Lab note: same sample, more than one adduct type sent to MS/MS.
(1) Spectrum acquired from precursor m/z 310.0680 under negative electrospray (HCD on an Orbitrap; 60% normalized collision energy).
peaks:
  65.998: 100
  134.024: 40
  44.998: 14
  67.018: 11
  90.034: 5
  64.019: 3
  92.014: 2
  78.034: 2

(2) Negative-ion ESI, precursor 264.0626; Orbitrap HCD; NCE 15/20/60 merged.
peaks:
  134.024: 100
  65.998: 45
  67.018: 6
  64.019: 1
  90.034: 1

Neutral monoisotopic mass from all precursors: 265.0698 from 310.0680 as [M+HCOO]-; 265.0699 from 264.0626 as [M-H]-.
Question: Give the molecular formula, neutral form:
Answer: C11H11N3O5
Question: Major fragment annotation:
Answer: from the [M+HCOO]- precursor, 134.024 C7H4NO2-; 90.034 C6H4N-; 67.018 C4H3O-; 65.998 C3NO-
Question: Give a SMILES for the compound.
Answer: NC(=O)C(O)CNC(=O)c1cc(-c2ccco2)on1
